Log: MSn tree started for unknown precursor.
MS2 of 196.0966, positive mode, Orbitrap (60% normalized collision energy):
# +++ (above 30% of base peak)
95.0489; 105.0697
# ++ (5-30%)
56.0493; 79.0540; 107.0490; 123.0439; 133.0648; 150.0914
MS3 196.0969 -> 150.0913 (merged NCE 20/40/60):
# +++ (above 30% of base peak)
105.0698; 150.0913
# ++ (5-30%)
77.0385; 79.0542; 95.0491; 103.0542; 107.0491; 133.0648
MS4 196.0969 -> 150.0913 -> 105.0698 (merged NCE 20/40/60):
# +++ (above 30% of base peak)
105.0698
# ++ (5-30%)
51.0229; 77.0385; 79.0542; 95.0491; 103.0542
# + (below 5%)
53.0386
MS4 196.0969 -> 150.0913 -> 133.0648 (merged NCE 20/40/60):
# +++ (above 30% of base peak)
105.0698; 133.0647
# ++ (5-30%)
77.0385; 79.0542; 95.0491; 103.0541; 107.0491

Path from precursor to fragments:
C10H14NO3+ -(CH2O2)-> C9H12NO+ -(CH3NO)-> C8H9+
C10H14NO3+ -(CH2O2)-> C9H12NO+ -(H3N)-> C9H9O+
What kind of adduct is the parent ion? [M+H]+
So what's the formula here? C10H13NO3
What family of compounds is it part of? Phenylpropanoids and polyketides / Phenylpropanoic acids
Report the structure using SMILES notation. CC(N)(Cc1ccc(O)cc1)C(=O)O
Q: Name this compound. Metyrosine
